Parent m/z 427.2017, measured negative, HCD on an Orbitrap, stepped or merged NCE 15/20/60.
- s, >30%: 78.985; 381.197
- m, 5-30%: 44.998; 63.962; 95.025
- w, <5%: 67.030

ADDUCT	[M+HCOO]-
PRECURSOR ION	C19H31N4O5S-
NEUTRAL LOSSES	CH2O2 (formic acid from the adduct) to 381.197
FORMULA	C18H30N4O3S
RDBE	6
SMILES	Cn1cc(NC(=O)N2CCCC(CS(C)(=O)=O)C2)c(C2CCCCC2)n1
